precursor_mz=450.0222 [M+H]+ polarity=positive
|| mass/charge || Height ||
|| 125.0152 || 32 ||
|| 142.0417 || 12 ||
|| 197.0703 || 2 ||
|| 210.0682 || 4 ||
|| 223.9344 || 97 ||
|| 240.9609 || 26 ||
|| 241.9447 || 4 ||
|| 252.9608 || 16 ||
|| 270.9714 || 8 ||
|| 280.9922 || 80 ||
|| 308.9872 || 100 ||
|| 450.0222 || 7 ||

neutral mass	449.0142
formula	C19H17BrClN3O3
smiles	O=C(CCCn1c(=O)[nH]c2ccc(Br)cc2c1=O)NCc1cccc(Cl)c1
instrument	Orbitrap ID-X
collision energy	merged NCE 20/30/60
